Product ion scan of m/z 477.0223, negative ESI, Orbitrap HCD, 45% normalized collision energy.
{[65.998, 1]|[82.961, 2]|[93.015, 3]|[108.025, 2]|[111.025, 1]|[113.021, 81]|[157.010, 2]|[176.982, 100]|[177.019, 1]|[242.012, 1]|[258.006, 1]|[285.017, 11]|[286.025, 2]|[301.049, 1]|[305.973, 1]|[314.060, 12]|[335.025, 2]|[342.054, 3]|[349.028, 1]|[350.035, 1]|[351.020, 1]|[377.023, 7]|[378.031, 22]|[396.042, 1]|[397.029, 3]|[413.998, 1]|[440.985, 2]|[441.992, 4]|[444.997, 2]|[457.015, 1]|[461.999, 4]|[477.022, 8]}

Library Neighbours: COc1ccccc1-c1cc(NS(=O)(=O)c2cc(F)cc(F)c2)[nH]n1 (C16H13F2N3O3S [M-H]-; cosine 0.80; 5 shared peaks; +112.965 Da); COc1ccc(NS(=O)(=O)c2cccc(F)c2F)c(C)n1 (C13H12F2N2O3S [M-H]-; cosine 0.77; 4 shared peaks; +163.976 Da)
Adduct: [M-H]-
Formula: C20H13ClF2N4O4S
Fragments: 461.999 C19H9ClF2N4O4S-; 176.982 C6H3F2O2S-; 113.021 C6H3F2-
Name: PI3K/mTOR Inhibitor-2
Smiles: c1nc2ccc(-c3cnc(OC)c(NS(=O)(=O)c4ccc(F)cc4F)c3)cn2c(=O)c1Cl
